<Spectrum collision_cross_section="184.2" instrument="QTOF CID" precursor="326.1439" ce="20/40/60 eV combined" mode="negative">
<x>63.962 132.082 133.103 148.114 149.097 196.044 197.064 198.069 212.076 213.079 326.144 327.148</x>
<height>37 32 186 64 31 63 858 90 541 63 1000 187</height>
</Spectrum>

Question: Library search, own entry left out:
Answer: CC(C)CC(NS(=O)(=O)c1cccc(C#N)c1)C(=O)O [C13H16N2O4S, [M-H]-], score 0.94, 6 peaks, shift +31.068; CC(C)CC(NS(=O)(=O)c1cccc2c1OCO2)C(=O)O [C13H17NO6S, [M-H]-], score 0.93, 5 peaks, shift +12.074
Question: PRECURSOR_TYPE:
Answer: [M-H]-
Question: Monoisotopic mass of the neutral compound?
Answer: 327.1504
Question: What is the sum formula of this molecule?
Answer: C16H25NO4S
Question: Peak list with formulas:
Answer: 212.076 C10H14NO2S-; 197.064 C10H13O2S-; 196.044 C9H10NO2S-; 133.103 C10H13-; 63.962 O2S-
Question: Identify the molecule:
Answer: 2-(4-tert-butylbenzenesulfonamido)-4-methylpentanoic acid
Question: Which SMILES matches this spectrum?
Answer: CC(C)CC(NS(=O)(=O)c1ccc(C(C)(C)C)cc1)C(=O)O
